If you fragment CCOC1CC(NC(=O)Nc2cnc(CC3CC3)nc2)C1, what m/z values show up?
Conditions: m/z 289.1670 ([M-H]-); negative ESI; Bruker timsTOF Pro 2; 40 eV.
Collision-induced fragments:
107.049; 28 | 121.077; 7 | 133.065; 4 | 148.088; 100
CCS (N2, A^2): 183.4
